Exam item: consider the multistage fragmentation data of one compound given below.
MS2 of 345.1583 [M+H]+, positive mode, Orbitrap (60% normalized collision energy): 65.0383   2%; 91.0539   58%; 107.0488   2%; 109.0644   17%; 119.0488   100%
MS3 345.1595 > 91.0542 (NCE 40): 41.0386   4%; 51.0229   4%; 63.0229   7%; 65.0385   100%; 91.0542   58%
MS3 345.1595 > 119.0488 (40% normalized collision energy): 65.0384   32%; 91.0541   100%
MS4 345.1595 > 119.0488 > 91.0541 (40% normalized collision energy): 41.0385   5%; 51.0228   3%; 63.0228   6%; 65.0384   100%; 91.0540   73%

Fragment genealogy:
C22H21N2O2+ -(C15H14N2O2)-> C7H7+
C22H21N2O2+ -(C14H14N2O)-> C8H7O+ -(CO)-> C7H7+
Candidate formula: C22H20N2O2
SMILES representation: Cc1ccccc1C(=O)Nc1ccccc1NC(=O)c1ccccc1C
Assigned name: 2-methyl-N-{2-[(2-methylbenzoyl)amino]phenyl}benzamide
